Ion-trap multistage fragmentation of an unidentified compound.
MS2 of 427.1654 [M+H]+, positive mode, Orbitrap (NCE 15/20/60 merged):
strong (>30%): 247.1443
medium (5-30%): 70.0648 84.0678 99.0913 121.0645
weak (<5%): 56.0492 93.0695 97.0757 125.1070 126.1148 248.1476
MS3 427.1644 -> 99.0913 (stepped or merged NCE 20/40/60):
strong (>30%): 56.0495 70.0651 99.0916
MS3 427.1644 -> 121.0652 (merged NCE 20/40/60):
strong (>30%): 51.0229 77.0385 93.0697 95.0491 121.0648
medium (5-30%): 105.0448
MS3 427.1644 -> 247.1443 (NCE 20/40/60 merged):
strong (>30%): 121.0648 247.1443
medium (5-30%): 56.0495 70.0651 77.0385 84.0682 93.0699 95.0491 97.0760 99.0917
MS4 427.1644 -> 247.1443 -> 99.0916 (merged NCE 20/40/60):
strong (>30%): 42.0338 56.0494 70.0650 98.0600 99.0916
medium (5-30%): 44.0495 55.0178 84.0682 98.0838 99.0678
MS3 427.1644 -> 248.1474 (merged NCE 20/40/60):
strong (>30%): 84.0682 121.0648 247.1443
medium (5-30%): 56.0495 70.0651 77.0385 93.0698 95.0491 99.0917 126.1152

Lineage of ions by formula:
C21H24ClN6O2+ -(C16H13ClN4O2)-> C5H11N2+
C21H24ClN6O2+ -(C13H15ClN6O)-> C8H9O+
C21H24ClN6O2+ -(C7H5ClN4)-> C14H19N2O2+ -(C9H8O2)-> C5H11N2+
{"formula": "C21H23ClN6O2", "smiles": "CC(Oc1ccccc1)C(=O)N1CCN(Cc2nnnn2-c2ccc(Cl)cc2)CC1"}
